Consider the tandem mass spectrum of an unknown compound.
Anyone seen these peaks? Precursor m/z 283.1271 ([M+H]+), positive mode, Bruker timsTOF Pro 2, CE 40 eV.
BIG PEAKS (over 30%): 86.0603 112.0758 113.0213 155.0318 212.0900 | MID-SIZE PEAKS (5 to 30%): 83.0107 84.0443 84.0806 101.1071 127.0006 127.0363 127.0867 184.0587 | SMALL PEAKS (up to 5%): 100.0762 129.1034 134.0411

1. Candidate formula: C11H17F3N2O3
2. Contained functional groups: amide; lactam; trifluoromethyl
3. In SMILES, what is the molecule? FC(F)(F)COCCC(=O)N1CCCNC(=O)C1C
